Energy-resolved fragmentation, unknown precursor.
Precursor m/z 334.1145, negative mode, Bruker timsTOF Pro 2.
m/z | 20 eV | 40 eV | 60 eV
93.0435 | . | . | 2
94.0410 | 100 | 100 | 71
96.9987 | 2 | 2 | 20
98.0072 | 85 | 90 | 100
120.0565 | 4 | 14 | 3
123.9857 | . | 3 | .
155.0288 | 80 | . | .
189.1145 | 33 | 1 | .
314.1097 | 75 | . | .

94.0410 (C4H4N3-) dominates at low energy and 98.0072 (C4H4NS-) at high energy.
What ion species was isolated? [M-H]-. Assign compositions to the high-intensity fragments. 314.1097 C15H16N5OS-; 189.1145 C10H13N4-; 155.0288 C6H7N2OS-; 120.0565 C6H6N3-; 98.0072 C4H4NS-; 96.9987 C4H3NS-; 94.0410 C4H4N3-. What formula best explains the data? C15H18FN5OS. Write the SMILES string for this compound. CN(CC1CC(F)CN1c1cccnn1)C(=O)Nc1ccsc1.
